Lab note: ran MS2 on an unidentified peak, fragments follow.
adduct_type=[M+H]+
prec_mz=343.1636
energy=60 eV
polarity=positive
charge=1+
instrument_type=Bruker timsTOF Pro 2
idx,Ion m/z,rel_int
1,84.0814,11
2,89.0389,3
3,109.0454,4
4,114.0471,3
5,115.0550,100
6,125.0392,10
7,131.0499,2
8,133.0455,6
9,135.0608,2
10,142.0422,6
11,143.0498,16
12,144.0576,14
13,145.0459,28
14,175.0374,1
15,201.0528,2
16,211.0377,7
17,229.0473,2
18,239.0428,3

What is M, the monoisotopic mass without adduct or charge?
342.1555
Which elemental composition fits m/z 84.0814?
C5H10N+
Diagnostic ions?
84.0814 = tetrahydropyridinium (piperidine type)
Elemental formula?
C17H21F3N2O2
What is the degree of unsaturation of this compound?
7
Moieties:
amide; secondary amine; benzene ring; piperidine; trifluoromethyl
Proposed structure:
CN(C(=O)C1CC1c1ccccc1OC(F)(F)F)C1CCNCC1
